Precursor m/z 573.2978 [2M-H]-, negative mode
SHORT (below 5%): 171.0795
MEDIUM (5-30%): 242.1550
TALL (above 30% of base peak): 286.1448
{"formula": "C17H21NO3", "fragments": "286.1448 C17H20NO3-; 242.1550 C16H20NO-", "smiles": "O=C(O)C1CCN(C(=O)C2(Cc3ccccc3)CCC2)C1", "instrument": "Bruker timsTOF Pro 2", "collision_energy": "40 eV", "ccs": "237.3"}
